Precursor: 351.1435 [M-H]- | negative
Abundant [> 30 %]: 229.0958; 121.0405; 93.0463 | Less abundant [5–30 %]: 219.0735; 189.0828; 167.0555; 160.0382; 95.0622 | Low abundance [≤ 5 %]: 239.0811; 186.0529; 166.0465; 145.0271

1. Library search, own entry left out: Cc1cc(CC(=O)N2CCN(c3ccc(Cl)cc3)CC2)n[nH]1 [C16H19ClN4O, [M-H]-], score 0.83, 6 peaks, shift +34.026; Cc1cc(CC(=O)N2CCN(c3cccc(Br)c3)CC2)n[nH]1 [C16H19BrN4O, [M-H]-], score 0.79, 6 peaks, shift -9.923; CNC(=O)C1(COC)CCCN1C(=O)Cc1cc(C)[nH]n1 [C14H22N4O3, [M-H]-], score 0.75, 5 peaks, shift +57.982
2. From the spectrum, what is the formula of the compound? C17H19F3N4O
3. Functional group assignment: amide, aniline nitrogen, benzene ring, piperazine, pyrazole, trifluoromethyl
4. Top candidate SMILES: Cc1cc(CC(=O)N2CCN(c3ccc(C(F)(F)F)cc3)CC2)n[nH]1
5. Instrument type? Bruker timsTOF Pro 2
6. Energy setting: 40 eV
7. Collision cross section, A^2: 181.1
